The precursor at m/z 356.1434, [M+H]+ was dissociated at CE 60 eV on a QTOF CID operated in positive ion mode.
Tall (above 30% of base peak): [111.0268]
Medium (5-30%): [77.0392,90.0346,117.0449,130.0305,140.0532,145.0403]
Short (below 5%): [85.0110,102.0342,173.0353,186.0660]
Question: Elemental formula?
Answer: C19H21N3O2S
Question: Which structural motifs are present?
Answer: amide; benzene ring; thiophene
Question: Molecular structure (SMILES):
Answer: c1(C(C)N(C)C(=O)c2nn(C(C)C)c(=O)c3ccccc23)cccs1
